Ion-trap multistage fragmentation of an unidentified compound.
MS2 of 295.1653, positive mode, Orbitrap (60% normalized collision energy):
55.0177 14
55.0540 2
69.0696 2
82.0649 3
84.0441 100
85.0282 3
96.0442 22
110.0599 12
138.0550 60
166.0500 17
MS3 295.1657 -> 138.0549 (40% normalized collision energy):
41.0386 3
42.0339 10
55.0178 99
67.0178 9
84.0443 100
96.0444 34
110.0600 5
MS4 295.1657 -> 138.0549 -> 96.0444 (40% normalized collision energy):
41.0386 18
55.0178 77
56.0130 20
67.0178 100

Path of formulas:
C15H23N2O4+ -(C8H15NO2)-> C7H8NO2+ -(C2H2O)-> C5H6NO+
Q: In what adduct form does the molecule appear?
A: [M+H]+
Q: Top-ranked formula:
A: C15H22N2O4
Q: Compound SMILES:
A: c1(=O)cc(O)cc(C)n1CC(=O)NC1(CC)CCOCC1
